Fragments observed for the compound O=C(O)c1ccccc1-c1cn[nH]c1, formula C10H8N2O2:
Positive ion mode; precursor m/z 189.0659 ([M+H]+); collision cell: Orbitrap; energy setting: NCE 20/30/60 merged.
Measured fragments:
intense, over 30% | 89.039 [C7H5+] 116.049 171.055 [C10H7N2O+] 189.066 [C10H9N2O2+]
moderate, 5 to 30% | 153.045 [C10H5N2+]
faint, up to 5% | 115.054 134.060 142.053 [C9H6N2+] 143.060 [C9H7N2+] 144.044
